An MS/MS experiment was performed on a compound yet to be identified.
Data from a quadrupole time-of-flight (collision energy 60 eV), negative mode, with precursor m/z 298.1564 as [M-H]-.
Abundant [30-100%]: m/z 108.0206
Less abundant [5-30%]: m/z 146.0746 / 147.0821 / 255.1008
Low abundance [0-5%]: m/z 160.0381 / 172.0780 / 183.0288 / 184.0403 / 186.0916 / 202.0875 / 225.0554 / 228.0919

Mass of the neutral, [M-H]- basis: 298.1564 + 1.0073 = 299.1637 Da
23 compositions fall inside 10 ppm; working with C17H21N3O2 (+1.0 ppm; RDBE 9).
Top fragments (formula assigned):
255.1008 C14H13N3O2-, loss of C3H7
172.0780 C11H10NO-, loss of C6H10N2O
147.0821 C10H11O-, loss of C7H9N3O
108.0206 C4H2N3O-, loss of C13H18O
Here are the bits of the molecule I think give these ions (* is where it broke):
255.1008 *n1cc(NC(=O)c2ccc3c(c2)CC(C)(C)O3)cn1
147.0821 *c1ccc2c(c1)CC(C)(C)O2
108.0206 *C(=O)Nc1cnn(*)c1
Note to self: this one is CC(C)n1cc(NC(=O)c2ccc3c(c2)CC(C)(C)O3)cn1, C17H21N3O2.
